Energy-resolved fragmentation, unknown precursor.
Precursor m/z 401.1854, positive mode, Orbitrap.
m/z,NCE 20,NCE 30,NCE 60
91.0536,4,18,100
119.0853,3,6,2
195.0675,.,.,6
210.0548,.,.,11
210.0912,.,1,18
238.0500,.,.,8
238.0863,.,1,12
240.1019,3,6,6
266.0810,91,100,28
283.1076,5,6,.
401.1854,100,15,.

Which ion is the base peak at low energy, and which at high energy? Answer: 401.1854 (C25H25N2O3+) and 91.0536 (C7H7+), respectively.
Adduct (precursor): [M+H]+. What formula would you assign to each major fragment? 266.0810 C16H12NO3+; 238.0863 C15H12NO2+; 210.0912 C14H12NO+; 210.0548 C13H8NO2+; 91.0536 C7H7+. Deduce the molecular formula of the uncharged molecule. C25H24N2O3. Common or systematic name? 10-ETHYL-11-OXO-N-(2-PHENYLPROPYL)-10,11-DIHYDRODIBENZO[B,F][1,4]OXAZEPINE-8-CARBOXAMIDE. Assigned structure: CCN1C(=O)c2ccccc2Oc2ccc(C(=O)NCC(C)c3ccccc3)cc21.
